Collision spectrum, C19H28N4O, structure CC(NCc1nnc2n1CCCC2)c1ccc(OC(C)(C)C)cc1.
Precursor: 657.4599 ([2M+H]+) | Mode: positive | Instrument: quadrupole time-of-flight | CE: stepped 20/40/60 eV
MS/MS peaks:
{121.065, 47} C8H9O+, {124.087, 11} C6H10N3+, {136.087, 5} C7H10N3+, {153.114, 59} C7H13N4+, {177.128, 2} C12H17O+, {329.234, 100} C19H29N4O+
